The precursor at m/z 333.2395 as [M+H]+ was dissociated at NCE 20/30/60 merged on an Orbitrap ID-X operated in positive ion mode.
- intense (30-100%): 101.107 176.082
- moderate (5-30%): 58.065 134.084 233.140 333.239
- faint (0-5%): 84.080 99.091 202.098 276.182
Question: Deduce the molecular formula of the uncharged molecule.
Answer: C17H28N6O
Question: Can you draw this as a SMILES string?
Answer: CN1CCN(C(=O)NCc2ccnc(N3CCN(C)CC3)c2)CC1
